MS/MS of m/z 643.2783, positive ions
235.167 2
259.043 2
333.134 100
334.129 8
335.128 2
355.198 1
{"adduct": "[2M+Na]+", "formula": "C17H18N4O2", "instrument": "Bruker timsTOF Pro 2", "collision_energy": "20/40/60 eV combined"}
